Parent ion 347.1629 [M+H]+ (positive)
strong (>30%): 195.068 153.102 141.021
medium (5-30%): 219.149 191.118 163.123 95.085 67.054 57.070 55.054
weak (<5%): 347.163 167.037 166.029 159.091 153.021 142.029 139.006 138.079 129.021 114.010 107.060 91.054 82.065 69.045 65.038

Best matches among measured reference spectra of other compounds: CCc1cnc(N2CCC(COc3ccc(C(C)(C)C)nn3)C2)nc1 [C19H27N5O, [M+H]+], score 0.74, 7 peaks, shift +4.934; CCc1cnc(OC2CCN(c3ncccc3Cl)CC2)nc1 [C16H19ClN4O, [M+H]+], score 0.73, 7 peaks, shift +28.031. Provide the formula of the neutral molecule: C18H23ClN4O. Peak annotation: 195.068 C10H12ClN2+, 153.102 C8H13N2O+, 141.021 C6H6ClN2+. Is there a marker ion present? 57.070 = butyl cation. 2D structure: CC(C)(C)c1ccc(=O)n(C2CCN(c3ccncc3Cl)CC2)n1. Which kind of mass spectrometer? Orbitrap ID-X. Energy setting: NCE 60%.
